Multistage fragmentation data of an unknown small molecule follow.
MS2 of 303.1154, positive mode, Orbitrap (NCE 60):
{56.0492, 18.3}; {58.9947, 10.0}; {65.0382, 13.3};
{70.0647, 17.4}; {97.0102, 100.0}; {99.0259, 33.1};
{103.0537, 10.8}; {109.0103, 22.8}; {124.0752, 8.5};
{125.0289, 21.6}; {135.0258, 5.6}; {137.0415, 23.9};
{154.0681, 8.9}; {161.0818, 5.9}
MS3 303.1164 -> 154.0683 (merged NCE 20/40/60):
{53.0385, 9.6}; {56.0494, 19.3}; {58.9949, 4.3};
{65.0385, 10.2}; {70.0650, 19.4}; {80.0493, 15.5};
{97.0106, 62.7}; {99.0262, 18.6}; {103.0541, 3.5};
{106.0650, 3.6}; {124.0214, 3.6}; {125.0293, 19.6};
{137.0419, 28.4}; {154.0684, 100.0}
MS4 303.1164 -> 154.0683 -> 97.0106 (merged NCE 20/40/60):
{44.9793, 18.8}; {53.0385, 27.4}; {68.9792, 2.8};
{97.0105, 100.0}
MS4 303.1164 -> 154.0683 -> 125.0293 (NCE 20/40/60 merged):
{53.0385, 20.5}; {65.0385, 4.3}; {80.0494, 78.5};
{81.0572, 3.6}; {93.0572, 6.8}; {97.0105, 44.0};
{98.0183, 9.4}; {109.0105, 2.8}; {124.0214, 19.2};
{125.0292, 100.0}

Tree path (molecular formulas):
C16H19N2O2S+ -(C8H7NO2)-> C8H12NS+ -(C3H7N)-> C5H5S+
C16H19N2O2S+ -(C8H7NO2)-> C8H12NS+ -(C2H5)-> C6H7NS+
1. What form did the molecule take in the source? [M+H]+
2. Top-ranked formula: C16H18N2O2S
3. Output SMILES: COc1cccc(NC(=O)NCC2(c3cccs3)CC2)c1
